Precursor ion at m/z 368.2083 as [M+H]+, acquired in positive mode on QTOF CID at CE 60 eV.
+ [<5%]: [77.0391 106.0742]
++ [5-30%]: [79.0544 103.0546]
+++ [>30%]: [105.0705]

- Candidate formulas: C20H25N5O2 (+0.5 ppm), C17H34FNO2S2 (-1.3 ppm), C15H28F3N5S (-2.0 ppm), C15H25F4N5O (+4.1 ppm); 34 CHNOPSFCl formulas within 10 ppm
- Identify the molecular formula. C20H25N5O2
- Total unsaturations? 11
- Assigned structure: Cc1ccc(CN2CCC(NC(=O)NC3CCc4[nH]ncc4C3)C2=O)cc1
- Substance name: 3-{1-[(4-methylphenyl)methyl]-2-oxopyrrolidin-3-yl}-1-(4,5,6,7-tetrahydro-1H-indazol-5-yl)urea
